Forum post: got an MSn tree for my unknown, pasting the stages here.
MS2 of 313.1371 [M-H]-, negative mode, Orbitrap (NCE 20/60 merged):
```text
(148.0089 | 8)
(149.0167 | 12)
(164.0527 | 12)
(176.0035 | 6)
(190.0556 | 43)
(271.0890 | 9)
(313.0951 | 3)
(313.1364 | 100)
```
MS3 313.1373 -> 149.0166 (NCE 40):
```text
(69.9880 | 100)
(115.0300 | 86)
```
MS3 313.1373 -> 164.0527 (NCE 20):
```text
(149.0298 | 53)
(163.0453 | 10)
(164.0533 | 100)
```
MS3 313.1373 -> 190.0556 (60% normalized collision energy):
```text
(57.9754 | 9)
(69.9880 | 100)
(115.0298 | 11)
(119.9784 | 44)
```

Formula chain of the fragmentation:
C18H21N2OS- -(C9H11NO)-> C9H10NS-
C18H21N2OS- -(C8H11O)-> C10H10N2S-
{"formula": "C18H22N2OS", "smiles": "CC1CCc2c(sc(NC(=O)C3CC4CCC3C4)c2C#N)C1"}
